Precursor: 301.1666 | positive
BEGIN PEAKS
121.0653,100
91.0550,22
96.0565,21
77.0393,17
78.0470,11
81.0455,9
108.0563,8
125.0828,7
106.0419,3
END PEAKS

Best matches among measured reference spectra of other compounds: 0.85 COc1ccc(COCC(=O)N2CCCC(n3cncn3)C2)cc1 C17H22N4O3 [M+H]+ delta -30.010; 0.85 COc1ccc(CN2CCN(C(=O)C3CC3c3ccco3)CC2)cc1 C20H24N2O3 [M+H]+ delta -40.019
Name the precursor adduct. [M+H]+
Assigned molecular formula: C16H20N4O2
Report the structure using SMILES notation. COc1ccc(CC(C)C(=O)NCc2nccc(N)n2)cc1
MS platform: Bruker timsTOF Pro 2
Which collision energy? 60 eV
Collision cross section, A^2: 167.2
